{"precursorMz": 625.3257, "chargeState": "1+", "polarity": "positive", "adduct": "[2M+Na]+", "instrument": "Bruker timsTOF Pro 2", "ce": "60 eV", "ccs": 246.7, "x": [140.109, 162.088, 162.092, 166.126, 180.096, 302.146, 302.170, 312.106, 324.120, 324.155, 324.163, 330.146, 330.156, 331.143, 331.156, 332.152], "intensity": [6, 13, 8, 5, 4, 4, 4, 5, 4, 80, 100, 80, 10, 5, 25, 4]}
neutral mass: 301.1678
formula: C18H23NO3
precursor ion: C36H46N2NaO6+
groups: carboxylic acid, amide, benzene ring, pyrrolidine
smiles: C1CC2C(C1)C(C)(C)CN2C(=O)Cc1ccc(C(=O)O)cc1
